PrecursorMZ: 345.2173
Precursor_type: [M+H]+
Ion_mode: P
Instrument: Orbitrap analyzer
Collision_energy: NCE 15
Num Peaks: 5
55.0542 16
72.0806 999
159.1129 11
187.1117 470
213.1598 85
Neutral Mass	344.2100
Precursor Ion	C20H29N2O3+
Fragments	213.1598 C11H21N2O2+, 187.1117 C13H15O+, 72.0806 C4H10N+
Formula	C20H28N2O3
Rdbe	8
Smiles	Cc1c(C(NC(=O)NC2CCC(O)CC2)C(C)C)oc2ccccc12
